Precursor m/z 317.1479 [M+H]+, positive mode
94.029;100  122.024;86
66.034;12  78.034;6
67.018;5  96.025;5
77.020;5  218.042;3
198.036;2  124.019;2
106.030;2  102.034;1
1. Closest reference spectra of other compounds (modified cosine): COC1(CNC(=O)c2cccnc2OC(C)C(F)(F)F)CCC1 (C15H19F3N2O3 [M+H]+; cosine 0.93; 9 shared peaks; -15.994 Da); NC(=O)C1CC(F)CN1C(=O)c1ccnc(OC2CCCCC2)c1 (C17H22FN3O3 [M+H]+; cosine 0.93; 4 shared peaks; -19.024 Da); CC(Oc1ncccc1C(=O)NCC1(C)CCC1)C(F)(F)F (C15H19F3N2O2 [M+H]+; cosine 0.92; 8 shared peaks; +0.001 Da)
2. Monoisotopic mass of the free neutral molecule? 316.1399
3. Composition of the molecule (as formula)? C15H19F3N2O2
4. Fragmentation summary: 122.024 C6H4NO2+, 78.034 C5H4N+, 77.020 C3H3F2+, 66.034 C4H4N+
5. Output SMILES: CCC1(CNC(=O)c2cccnc2OC(C)C(F)(F)F)CC1
6. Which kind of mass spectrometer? Bruker timsTOF Pro 2
7. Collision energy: 60 eV
8. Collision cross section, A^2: 167.1
